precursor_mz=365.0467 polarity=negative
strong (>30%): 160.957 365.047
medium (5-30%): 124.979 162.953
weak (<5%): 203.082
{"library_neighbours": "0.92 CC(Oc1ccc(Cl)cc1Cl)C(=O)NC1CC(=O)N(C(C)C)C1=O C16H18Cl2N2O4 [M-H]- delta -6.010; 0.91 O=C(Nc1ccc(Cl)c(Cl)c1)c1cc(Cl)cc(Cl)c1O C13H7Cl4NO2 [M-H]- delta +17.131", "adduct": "[M-H]-", "neutral_mass": "366.0538", "candidate_formulas": "C17H16Cl2N2O3 (+0.5 ppm), C15H18Cl2F2N2S (+1.1 ppm), C15H11F5O5 (+3.6 ppm), C10H21Cl2FN4OS2 (+6.0 ppm); 169 CHNOPSFCl formulas within 10 ppm", "formula": "C17H16Cl2N2O3", "fragments": "203.082 C11H11N2O2-; 160.957 C6H3Cl2O-; 124.979 C6H2ClO-", "smiles": "O=C(O)c1cccnc1CN1CCC(Oc2ccc(Cl)c(Cl)c2)C1", "instrument": "Bruker timsTOF Pro 2", "collision_energy": "stepped 20/40/60 eV", "ccs": "182.7"}
